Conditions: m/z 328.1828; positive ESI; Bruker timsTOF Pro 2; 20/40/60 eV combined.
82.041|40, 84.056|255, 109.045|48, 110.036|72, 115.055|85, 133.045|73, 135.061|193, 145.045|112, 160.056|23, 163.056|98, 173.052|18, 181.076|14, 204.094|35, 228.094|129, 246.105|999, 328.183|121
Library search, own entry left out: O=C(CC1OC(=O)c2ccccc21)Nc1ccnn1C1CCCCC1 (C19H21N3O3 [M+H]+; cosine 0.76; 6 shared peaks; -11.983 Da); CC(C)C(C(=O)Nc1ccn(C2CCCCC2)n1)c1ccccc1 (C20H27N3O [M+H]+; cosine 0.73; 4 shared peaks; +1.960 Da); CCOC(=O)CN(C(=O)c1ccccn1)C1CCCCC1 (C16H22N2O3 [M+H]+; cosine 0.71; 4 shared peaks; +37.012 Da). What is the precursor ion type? [M+H]+. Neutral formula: C19H22FN3O. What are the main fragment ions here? 246.105 C13H13FN3O+, 228.094 C13H11FN3+, 163.056 C10H8FO+, 145.045 C10H6F+, 135.061 C9H8F+, 133.045 C9H6F+, 115.055 C9H7+, 84.056 C3H6N3+. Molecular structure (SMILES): C1CCCC(n2nccc2NC(=O)C2CC2c2cccc(F)c2)C1. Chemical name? N-(1-cyclohexyl-1H-pyrazol-5-yl)-2-(3-fluorophenyl)cyclopropane-1-carboxamide.
